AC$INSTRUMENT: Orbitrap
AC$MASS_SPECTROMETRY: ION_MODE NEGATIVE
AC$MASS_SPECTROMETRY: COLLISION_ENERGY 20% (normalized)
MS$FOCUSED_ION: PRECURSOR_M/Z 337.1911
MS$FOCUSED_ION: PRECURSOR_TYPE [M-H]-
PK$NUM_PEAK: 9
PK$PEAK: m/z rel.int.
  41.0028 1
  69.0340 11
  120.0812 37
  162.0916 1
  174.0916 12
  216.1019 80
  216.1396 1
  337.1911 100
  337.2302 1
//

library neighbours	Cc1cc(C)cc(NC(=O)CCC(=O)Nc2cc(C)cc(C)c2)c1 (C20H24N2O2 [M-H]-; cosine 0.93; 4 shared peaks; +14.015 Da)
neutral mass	338.1994
formula	C21H26N2O2
fragments	216.1019 C13H14NO2-; 174.0916 C11H12NO-; 120.0812 C8H10N-; 69.0340 C4H5O-
groups	amide; benzene ring
smiles	Cc1ccc(NC(=O)CCCC(=O)Nc2ccc(C)c(C)c2)cc1C
name	N,N'-bis(3,4-dimethylphenyl)pentanediamide
